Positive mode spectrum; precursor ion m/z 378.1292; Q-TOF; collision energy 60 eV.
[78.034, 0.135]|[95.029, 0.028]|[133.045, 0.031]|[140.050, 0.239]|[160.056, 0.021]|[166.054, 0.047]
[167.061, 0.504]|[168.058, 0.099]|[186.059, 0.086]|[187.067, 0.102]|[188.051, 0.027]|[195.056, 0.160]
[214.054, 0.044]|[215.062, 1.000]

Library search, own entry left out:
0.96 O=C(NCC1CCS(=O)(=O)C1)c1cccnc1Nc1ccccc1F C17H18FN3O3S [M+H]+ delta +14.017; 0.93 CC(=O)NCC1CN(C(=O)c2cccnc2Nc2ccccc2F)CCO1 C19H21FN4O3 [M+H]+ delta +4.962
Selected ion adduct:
[M+H]+
Exact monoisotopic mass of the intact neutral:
377.1209
Formula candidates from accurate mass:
C11H26ClFN5O2PS (+0.5 ppm), C12H19F4N3O6 (+2.5 ppm), C18H20FN3O3S (+2.6 ppm), C13H26F2NO5PS (-4.8 ppm); 112 CHNOPSFCl formulas within 10 ppm
What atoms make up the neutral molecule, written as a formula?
C18H20FN3O3S
What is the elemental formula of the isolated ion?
C18H21FN3O3S+
Identify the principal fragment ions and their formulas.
215.062 C12H8FN2O+; 195.056 C12H7N2O+; 187.067 C11H8FN2+; 167.061 C11H7N2+; 78.034 C5H4N+
Unsaturation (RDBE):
10
Structure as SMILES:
CC1(C)CN(C(=O)c2cccnc2Nc2ccccc2F)CCS1(=O)=O
